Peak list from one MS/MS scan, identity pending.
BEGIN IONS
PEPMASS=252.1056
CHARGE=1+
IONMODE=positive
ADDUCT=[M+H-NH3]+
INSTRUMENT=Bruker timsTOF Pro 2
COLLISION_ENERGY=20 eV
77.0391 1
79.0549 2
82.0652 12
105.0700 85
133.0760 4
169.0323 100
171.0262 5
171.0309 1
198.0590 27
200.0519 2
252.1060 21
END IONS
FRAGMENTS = 198.0590 C9H12NO2S+, 169.0323 C8H9O2S+, 105.0700 C8H9+
FORMULA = C13H20N2O2S
SMILES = Cc1ccc(S(=O)(=O)N2CCC(N)CC2)c(C)c1
